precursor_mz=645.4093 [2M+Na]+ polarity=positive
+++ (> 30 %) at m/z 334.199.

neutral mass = 311.2097
formula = C17H29NO4
fragments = 334.199 C17H29NNaO4+
instrument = Bruker timsTOF Pro 2
collision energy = 20/40/60 eV combined
ccs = 269.7
